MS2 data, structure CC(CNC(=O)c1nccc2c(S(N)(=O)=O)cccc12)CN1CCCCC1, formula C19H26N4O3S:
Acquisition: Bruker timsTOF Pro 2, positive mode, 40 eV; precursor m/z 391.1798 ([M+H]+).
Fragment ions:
Moderate (5-30%): m/z 359.152 [C18H23N4O2S+]
Intense (>30%): m/z 121.066 / 207.023 [C9H7N2O2S+] / 264.044 [C11H10N3O3S+] / 306.092 [C14H16N3O3S+]
